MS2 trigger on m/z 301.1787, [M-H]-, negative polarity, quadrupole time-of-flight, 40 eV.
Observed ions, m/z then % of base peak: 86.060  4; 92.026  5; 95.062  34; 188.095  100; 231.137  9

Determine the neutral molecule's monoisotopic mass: 302.1855. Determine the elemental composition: C15H22N6O. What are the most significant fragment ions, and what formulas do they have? 231.137 C11H15N6-, 188.095 C9H10N5-, 95.062 C5H7N2-. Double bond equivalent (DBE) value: 8. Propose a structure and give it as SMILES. c1ncc(NCCNC(=O)C(C)C)nc1-n1nc(C)cc1C.
